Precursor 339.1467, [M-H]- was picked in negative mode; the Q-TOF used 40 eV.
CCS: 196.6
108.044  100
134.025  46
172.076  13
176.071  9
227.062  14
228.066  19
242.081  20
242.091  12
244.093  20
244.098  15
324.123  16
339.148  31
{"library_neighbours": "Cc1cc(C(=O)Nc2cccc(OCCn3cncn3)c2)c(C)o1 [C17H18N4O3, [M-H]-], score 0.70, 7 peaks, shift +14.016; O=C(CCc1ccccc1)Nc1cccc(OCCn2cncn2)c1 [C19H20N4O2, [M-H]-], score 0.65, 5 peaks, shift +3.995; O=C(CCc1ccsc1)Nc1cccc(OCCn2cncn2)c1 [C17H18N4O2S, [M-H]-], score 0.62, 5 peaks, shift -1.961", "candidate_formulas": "C15H29FO3S2 (-0.7 ppm), C18H20N4O3 (+1.3 ppm), C10H21FN6O6 (+9.7 ppm); 51 CHNOPSFCl formulas within 10 ppm", "formula": "C18H20N4O3", "precursor_ion": "C18H19N4O3-", "fragments": "324.123 C17H16N4O3-; 244.098 C14H14NO3-; 242.081 C14H12NO3-; 228.066 C13H10NO3-; 134.025 C7H4NO2-; 108.044 C6H6NO-", "neutral_losses": "CH3 (a methyl radical) to 324.123", "smiles": "o1c(C)c(C)c(C(=O)Nc2cccc(OCCn3cncn3)c2)c1C"}
